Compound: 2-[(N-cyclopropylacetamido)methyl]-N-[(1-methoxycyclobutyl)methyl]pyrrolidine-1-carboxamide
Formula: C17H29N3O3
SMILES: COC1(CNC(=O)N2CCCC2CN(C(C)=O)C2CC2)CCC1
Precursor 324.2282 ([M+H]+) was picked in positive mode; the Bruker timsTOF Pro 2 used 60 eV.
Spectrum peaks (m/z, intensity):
mz: [84.0811, 126.0922, 82.0655, 167.1184, 67.0547]
rel: [100, 64, 7, 6, 3]
assignment: ["C5H10N+", "C7H12NO+", "C5H8N+", "C9H15N2O+", "C5H7+"]
CCS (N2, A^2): 178.3
